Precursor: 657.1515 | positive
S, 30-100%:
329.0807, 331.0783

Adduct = [2M+H]+
Formula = C16H13ClN4O2
Instrument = Bruker timsTOF Pro 2
Collision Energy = 20 eV
Ccs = 257.0
